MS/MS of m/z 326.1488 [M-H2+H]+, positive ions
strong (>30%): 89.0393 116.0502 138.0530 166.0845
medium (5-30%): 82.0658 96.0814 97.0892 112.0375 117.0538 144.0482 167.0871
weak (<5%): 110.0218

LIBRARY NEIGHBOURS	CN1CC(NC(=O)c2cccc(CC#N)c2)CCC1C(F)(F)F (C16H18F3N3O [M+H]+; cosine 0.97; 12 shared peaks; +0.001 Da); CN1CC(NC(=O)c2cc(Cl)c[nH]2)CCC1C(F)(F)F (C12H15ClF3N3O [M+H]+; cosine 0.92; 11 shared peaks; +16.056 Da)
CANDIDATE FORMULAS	C12H22N7O2P (-0.3 ppm), C18H21N3O3 (-3.4 ppm), C15H28ClF2NS (-8.3 ppm), C9H17F4N9 (+8.8 ppm); 35 CHNOPSFCl formulas within 10 ppm
FORMULA	C18H21N3O3
PRECURSOR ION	C18H20N3O3+
FRAGMENTS	166.0845 C9H12NO2+, 138.0530 C7H8NO2+, 89.0393 C7H5+
RDBE	10
SMILES	CC(C)n1cc(C(=O)OCC2CC(=O)N(c3ccccc3)C2)cn1
INSTRUMENT	Bruker timsTOF Pro 2
COLLISION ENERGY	60 eV
CCS	174.5
